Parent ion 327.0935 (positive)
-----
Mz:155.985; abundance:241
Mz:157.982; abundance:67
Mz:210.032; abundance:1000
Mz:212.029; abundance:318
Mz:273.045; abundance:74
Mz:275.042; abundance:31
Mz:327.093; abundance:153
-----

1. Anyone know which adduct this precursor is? [M+H]+
2. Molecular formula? C15H19ClN2O2S
3. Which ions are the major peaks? 273.045 C11H14ClN2O2S+; 210.032 C10H9ClNO2+; 155.985 C6H3ClNO2+
4. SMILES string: C1CCN(C(=O)c2cnc(OCC3CC3)c(Cl)c2)CCS1
5. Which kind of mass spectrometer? Bruker timsTOF Pro 2
6. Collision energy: 20 eV
7. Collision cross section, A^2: 180.6
